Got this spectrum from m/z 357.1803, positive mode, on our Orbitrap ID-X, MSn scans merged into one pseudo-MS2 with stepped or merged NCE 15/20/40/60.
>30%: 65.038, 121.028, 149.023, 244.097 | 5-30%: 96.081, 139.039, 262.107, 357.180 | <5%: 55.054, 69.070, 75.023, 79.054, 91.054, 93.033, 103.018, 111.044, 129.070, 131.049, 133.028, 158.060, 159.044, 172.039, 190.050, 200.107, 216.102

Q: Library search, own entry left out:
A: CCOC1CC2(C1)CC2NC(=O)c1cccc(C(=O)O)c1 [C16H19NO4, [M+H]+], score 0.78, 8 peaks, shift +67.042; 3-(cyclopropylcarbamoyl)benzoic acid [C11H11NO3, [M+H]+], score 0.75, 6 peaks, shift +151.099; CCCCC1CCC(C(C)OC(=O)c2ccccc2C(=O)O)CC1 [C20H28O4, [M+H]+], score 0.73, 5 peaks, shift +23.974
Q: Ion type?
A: [M+H]+
Q: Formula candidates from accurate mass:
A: C17H28ClF3O2 (+0.1 ppm), C18H26F2N2OS (-1.0 ppm), C20H24N2O4 (-1.6 ppm), C13H29FN4O2S2 (+4.0 ppm), C17H25FN2O5 (-4.8 ppm); 28 CHNOPSFCl formulas within 5 ppm
Q: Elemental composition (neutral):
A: C20H24N2O4
Q: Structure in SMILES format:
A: O=C1CCCCCN1C(=O)c1cccc(C(=O)N2CCCCCC2=O)c1
